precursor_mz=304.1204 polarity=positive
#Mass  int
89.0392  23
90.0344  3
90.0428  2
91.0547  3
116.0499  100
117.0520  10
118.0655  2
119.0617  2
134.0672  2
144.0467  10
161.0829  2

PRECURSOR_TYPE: [M+H]+. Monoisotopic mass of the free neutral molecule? 303.1120. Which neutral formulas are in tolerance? C17H13N5O (+3.7 ppm), C9H23ClN3O4P (+5.5 ppm), C10H20ClF2N3O3 (-9.9 ppm); 35 CHNOPSFCl formulas within 10 ppm. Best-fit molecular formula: C17H13N5O. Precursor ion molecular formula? C17H14N5O+. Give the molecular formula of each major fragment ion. 144.0467 C9H6NO+, 116.0499 C8H6N+. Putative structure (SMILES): O=C(Nc1cccc(-c2nnc[nH]2)c1)c1cccc2cc[nH]c12. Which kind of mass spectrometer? Bruker timsTOF Pro 2. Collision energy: 60 eV. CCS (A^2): 179.6.
